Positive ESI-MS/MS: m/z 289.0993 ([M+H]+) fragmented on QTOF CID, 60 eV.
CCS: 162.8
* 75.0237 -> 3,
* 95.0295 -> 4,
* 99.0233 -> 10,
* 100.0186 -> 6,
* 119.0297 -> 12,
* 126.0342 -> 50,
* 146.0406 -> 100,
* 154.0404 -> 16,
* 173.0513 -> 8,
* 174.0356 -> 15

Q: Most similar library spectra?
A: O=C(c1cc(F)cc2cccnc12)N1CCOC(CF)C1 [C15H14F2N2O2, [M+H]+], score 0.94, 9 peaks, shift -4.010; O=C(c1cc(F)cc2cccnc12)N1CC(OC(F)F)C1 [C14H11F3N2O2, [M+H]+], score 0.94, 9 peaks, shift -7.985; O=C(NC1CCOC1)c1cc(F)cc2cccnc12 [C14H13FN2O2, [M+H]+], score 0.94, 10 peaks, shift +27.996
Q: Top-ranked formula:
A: C15H13FN2O3
Q: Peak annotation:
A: 174.0356 C10H5FNO+; 146.0406 C9H5FN+; 126.0342 C9H4N+
Q: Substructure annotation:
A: lactone; amide; benzene ring; pyridine; aryl fluoride
Q: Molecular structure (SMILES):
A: CC1(NC(=O)c2cc(F)cc3cccnc23)CCOC1=O
Q: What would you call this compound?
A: 6-fluoro-N-(3-methyl-2-oxooxolan-3-yl)quinoline-8-carboxamide
